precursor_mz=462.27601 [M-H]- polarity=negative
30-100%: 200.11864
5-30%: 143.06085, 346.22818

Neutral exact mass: 463.2835. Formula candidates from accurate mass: C28H37N3O3 (-0.4 ppm), C23H40F3N3OS (-2.4 ppm), C27H42ClNO3 (-4.4 ppm); 37 CHNOPSFCl formulas within 5 ppm. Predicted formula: C28H37N3O3. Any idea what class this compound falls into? Organoheterocyclic compounds > Benzimidazoles. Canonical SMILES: OC(=O)C(C)(C)c1ccc(CCN2CCC(c3nc4ccccc4n3CCOCC)CC2)cc1. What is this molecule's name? Bilastine. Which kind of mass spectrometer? Orbitrap ID-X. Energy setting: NCE 60%.
